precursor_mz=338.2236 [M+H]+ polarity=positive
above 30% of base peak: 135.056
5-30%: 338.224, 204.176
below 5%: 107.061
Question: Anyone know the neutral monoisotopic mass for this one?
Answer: 337.2154
Question: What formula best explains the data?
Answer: C21H27N3O
Question: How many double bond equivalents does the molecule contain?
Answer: 10
Question: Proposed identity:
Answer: 1-{2-[4-(propan-2-yl)phenyl]piperidin-1-yl}-3-(pyrazin-2-yl)propan-1-one
Question: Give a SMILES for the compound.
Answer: CC(C)c1ccc(C2CCCCN2C(=O)CCc2cnccn2)cc1
Question: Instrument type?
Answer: Bruker timsTOF Pro 2
Question: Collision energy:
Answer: 20 eV
Question: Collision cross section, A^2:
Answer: 188.9
